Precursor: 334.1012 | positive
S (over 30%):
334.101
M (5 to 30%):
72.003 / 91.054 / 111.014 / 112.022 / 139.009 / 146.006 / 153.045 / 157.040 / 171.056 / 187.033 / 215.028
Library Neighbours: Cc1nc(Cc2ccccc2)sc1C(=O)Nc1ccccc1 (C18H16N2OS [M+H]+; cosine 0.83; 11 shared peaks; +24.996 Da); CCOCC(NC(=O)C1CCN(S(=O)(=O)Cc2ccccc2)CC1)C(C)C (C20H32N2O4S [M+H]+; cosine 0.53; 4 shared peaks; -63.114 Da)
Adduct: [M+H]+
Neutral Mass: 333.0936
Formula: C19H15N3OS
Fragments: 139.009 C6H5NOS+, 112.022 C5H6NS+, 91.054 C7H7+
Diagnostic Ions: 91.054 = benzyl/tropylium
Groups: amide; nitrile; benzene ring; thiazole
Smiles: Cc1nc(Cc2ccccc2)sc1C(=O)Nc1cccc(C#N)c1
Name: 2-benzyl-N-(3-cyanophenyl)-4-methyl-1,3-thiazole-5-carboxamide
Instrument: Bruker timsTOF Pro 2
Collision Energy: 20/40/60 eV combined
Ccs: 184.5
